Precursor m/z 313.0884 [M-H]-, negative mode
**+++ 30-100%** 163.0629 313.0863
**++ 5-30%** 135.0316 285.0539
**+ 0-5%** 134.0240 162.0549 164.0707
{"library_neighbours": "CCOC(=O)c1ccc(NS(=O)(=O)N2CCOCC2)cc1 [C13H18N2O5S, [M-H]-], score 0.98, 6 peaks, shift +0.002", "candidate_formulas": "C16H17F3OS (+1.5 ppm), C11H21ClFN2O3P (-1.8 ppm), C14H14N6OS (+2.2 ppm), C11H12F6N4 (-3.0 ppm), C13H19ClN4OS (-3.6 ppm); 30 CHNOPSFCl formulas within 5 ppm", "formula": "C14H14N6OS", "smiles": "c1cc(-c2csc(N3CCOCC3)n2)cc(-n2cnnn2)c1", "instrument": "Orbitrap ID-X", "collision_energy": "merged NCE 20/45/60"}
